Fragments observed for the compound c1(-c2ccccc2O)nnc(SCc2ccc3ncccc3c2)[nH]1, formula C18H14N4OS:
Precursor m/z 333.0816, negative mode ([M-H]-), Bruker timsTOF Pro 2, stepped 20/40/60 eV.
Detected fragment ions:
191.0161 | 100 = C8H5N3OS-; 333.0819 | 50 = C18H13N4OS-; 135.9991 | 36; 163.0095 | 24; 108.0047 | 12; 162.0015 | 6; 118.0301 | 5.
